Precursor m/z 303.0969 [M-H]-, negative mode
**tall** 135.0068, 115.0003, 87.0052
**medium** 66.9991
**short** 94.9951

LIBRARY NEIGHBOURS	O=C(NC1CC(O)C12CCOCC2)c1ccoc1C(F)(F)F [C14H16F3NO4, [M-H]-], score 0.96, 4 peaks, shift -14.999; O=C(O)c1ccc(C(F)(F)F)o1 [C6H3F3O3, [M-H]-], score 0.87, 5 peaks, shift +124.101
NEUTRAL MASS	304.1035
CANDIDATE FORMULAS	C14H19F2O3P (+0.6 ppm), C13H15F3N2O3 (+2.3 ppm), C10H20Cl2F2N4 (+2.9 ppm), C11H20N4O2S2 (+4.6 ppm); 47 CHNOPSFCl formulas within 10 ppm
FORMULA	C13H15F3N2O3
PRECURSOR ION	C13H14F3N2O3-
FRAGMENTS	135.0068 C5H2F3O-, 115.0003 C5HF2O-, 87.0052 C4HF2-
SMILES	CC1(C)NC(=O)CCC1NC(=O)c1ccoc1C(F)(F)F
INSTRUMENT	Bruker timsTOF Pro 2
COLLISION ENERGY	60 eV
